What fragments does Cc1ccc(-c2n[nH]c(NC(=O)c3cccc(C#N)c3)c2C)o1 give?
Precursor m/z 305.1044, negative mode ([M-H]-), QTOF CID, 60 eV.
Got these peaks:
158.0365/1.00 C8H4N3O-
160.0515/0.82 C8H6N3O-
102.0349/0.45 C7H4N-
174.0682/0.07 C9H8N3O-
132.0566/0.04 C7H6N3-
202.0622/0.04 C10H8N3O2-
145.0292/0.03
